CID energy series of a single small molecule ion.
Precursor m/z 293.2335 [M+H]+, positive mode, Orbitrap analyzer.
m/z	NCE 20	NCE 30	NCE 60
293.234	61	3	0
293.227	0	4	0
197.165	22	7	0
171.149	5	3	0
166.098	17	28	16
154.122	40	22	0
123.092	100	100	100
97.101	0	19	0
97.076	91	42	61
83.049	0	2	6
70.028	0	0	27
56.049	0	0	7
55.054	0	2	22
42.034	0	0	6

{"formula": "C16H28N4O", "smiles": "Cc1c(C(C)NC(=O)N(C)CC2CCCCC2)cnn1C"}
